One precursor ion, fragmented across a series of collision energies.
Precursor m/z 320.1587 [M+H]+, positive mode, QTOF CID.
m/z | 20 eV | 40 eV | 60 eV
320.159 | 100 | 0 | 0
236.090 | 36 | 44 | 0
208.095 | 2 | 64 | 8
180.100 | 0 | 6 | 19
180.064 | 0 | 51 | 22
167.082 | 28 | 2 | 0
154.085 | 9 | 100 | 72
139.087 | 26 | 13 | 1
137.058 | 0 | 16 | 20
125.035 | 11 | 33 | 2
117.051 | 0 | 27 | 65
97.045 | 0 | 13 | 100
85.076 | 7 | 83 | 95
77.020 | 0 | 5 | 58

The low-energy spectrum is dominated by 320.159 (C14H21F3N3O2+), the high-energy spectrum by 97.045 (C6H6F+).
Annotate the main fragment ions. 208.095 C9H13F3NO+, 180.100 C8H13F3N+, 180.064 C7H9F3NO+, 167.082 C8H11N2O2+, 154.085 C6H11F3N+, 137.058 C6H8F3+, 125.035 C5H5N2O2+, 117.051 C6H7F2+
Chemical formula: C14H20F3N3O2
Can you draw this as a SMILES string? CCCc1noc(CCC(=O)N2CCCC(C(F)(F)F)C2)n1
